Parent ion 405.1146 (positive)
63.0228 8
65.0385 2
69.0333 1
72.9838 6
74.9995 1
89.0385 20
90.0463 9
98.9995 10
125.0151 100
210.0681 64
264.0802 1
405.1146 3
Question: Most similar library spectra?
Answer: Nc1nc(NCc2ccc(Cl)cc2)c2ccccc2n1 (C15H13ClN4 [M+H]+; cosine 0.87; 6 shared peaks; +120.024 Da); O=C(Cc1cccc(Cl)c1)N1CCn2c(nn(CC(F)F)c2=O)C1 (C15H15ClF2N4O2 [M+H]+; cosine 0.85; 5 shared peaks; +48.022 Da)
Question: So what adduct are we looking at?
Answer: [M+H]+
Question: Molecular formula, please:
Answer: C19H21ClN4O2S
Question: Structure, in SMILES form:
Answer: O=C(CCCSc1ccc(NC(=O)C2CC2)nn1)NCc1ccccc1Cl
Question: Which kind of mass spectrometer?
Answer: Orbitrap ID-X, MSn scans merged into one pseudo-MS2
Question: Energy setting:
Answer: stepped or merged NCE 20/30/40/60
